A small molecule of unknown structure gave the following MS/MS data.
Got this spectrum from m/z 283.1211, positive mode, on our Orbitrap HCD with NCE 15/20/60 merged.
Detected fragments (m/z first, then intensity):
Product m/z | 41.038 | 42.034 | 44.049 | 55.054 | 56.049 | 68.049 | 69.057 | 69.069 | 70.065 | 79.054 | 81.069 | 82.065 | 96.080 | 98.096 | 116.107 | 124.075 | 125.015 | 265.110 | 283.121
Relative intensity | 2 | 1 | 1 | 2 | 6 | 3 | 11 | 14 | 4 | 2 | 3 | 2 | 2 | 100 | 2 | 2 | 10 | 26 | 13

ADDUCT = [M+H]+
FORMULA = C14H19ClN2O2
SMILES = CCC1(O)CCN(C(=O)NCc2cccc(Cl)c2)C1
